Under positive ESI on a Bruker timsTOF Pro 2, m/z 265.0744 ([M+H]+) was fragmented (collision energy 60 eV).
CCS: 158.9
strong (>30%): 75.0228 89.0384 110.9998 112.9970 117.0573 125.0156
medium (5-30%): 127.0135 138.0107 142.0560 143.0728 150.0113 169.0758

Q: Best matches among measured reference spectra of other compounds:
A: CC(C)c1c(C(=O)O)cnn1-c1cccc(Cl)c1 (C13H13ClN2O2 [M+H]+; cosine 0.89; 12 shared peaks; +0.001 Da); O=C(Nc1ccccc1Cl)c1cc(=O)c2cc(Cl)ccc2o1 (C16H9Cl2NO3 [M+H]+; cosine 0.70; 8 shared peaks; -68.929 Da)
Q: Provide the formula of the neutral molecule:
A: C13H13ClN2O2
Q: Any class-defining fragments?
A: 125.0156 = chlorobenzyl
Q: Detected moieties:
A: carboxylic acid, benzene ring, pyrazole, aryl chloride
Q: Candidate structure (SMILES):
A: CC(C)c1c(C(=O)O)cnn1-c1ccc(Cl)cc1
